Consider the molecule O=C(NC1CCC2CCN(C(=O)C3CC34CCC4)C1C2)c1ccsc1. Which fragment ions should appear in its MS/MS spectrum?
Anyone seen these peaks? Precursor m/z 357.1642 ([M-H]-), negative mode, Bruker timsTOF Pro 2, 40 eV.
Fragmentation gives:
• 82.997;100 C4H3S-
• 124.076;15 C7H10NO-
• 126.001;89 C5H4NOS-
• 228.139;7 C15H18NO-
• 230.155;4 C15H20NO-
• 357.166;89
